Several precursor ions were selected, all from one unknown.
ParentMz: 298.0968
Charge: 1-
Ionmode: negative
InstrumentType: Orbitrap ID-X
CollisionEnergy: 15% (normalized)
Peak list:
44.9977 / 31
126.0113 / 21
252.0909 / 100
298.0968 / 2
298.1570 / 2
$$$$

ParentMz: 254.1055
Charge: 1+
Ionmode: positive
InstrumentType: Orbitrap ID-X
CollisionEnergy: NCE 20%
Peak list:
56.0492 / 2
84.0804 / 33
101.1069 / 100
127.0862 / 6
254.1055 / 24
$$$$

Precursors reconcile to 253.0986 from 298.0968 as [M+HCOO]-; 253.0982 from 254.1055 as [M+H]+.
FORMULA	C12H16ClN3O
FRAGMENTS	from the [M+HCOO]- precursor, 252.0909 C12H15ClN3O-, 126.0113 C6H5ClN-
SMILES	O=C(Nc1cccc(Cl)c1)NC1CCNCC1
